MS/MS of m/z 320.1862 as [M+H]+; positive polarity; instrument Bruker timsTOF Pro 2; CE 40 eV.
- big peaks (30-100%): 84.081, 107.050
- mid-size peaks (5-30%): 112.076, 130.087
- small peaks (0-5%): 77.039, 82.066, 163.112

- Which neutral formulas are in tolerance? C18H25NO4 (+1.8 ppm), C19H21N5 (-2.4 ppm), C12H26N5O3P (+5.0 ppm), C9H24F3N7S (+7.3 ppm), C18H26ClN3 (-8.2 ppm); 20 CHNOPSFCl formulas within 10 ppm
- Identify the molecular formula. C18H25NO4
- What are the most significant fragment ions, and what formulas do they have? 112.076 C6H10NO+; 107.050 C7H7O+; 84.081 C5H10N+
- Any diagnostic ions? 107.050 = hydroxybenzyl; 77.039 = phenyl
- Annotated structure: CC(C)COc1ccc(CC(=O)N2CCC(C)(C(=O)O)C2)cc1
